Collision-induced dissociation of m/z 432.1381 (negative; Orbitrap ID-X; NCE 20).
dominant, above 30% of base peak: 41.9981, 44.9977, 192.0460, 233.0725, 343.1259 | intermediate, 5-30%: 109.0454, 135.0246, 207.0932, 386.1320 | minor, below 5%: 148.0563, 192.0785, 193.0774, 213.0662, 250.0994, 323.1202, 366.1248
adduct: [M+HCOO]-
neutral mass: 387.1394
formula: C20H19F2N3O3
diagnostic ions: 41.9981 = cyanate
groups: amide, lactam, benzene ring, piperazine, aryl fluoride
smiles: O=C(Cc1cccc(F)c1)NCC(=O)N1CCNC(=O)C1c1ccccc1F
